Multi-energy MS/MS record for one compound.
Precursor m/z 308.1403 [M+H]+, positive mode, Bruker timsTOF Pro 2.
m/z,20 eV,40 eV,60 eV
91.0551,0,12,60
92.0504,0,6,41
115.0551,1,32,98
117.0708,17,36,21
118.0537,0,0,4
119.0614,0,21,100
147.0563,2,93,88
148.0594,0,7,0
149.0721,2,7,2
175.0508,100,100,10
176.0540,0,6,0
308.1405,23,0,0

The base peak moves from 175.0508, C9H7N2O2+, at the lowest energy to 119.0614, C7H7N2+, at the highest.
Which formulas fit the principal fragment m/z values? 175.0508 C9H7N2O2+, 147.0563 C8H7N2O+, 119.0614 C7H7N2+, 117.0708 C9H9+, 115.0551 C9H7+, 91.0551 C7H7+
Composition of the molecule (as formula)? C18H17N3O2
Output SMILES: Cn1c(=O)[nH]c2ccc(C(=O)NCC3Cc4ccccc43)cc21
